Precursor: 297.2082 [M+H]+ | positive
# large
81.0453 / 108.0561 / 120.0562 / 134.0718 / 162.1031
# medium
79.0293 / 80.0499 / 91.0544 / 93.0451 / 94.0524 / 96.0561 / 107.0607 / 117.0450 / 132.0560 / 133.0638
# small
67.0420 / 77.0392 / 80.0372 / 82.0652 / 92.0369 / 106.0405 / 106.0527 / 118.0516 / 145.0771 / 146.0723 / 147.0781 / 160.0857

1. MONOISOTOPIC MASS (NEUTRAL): 296.2001
2. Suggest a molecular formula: C18H24N4
3. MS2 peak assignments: 162.1031 C9H12N3+; 134.0718 C7H8N3+; 133.0638 C7H7N3+; 120.0562 C6H6N3+; 108.0561 C5H6N3+; 107.0607 C6H7N2+; 81.0453 C4H5N2+; 80.0499 C5H6N+
4. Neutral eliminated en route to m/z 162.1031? C9H13N
5. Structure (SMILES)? c1ccc(CCCNC2CCCN(c3cccnn3)C2)cc1
6. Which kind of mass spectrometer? Bruker timsTOF Pro 2
7. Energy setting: 60 eV
8. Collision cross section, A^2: 163.9
